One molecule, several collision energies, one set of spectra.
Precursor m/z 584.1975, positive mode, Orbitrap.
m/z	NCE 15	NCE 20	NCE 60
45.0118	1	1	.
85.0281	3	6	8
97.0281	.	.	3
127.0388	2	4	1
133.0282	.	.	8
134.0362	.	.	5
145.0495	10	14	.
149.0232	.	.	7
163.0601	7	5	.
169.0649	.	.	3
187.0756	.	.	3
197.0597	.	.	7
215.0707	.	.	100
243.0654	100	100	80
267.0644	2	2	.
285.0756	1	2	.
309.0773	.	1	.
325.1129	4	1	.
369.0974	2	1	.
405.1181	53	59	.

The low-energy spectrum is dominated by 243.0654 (C14H11O4+), the high-energy spectrum by 215.0707 (C13H11O3+).
How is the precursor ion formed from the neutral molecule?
[M+NH4]+
State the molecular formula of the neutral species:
C26H30O14
What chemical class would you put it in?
Phenylpropanoids and polyketides / 2-arylbenzofuran flavonoids
SMILES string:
OC1C(Oc2cc(O)cc(-c3cc4ccc(OC5OC(CO)C(O)C(O)C5O)cc4o3)c2)OC(CO)C(O)C1O
Name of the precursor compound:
Mulberroside F
Organism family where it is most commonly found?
Moraceae
